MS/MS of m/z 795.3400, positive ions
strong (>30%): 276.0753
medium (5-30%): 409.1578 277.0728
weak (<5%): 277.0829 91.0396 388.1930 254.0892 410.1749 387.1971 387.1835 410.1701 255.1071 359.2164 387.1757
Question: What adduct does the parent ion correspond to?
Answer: [2M+Na]+
Question: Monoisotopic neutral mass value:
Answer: 386.1743
Question: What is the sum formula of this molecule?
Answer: C23H22N4O2
Question: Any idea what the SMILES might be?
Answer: O=C(c1cc(C(=O)N2c3ccccc3CC2C)[nH]n1)N1c2ccccc2CC1C
Question: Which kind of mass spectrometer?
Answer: Bruker timsTOF Pro 2
Question: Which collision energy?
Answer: 60 eV
Question: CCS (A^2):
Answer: 285.2
